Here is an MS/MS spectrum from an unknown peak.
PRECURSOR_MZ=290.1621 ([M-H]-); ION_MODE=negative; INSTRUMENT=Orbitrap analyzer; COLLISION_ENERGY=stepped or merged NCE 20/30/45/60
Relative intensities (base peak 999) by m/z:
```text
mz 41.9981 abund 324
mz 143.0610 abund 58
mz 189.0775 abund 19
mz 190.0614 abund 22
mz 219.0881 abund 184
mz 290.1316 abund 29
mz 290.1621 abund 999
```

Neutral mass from [M-H]-: 290.1621 + 1.0073 = 291.1694 Da.
The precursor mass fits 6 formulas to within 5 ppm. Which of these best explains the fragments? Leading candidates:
C14H21N5O2 -0.5 ppm, 100%
C14H29NOS2 +1.1 ppm, 87%
C13H25NO6 +4.1 ppm, 53%
Peak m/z 190.0614 is consistent with C9H8N3O2-, a subformula of C14H21N5O2 but not of C14H29NOS2.
The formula C14H21N5O2 best accounts for the observed fragments, at -0.5 ppm and RDBE 7.
Interpretation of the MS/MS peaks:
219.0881 C10H11N4O2-, loss of C4H9N
41.9981 CNO-, loss of C13H20N4O; cyanate
Formula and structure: C14H21N5O2; CN(C)C(=O)c1cc(NC(=O)N2CC(N(C)C)C2)ccn1
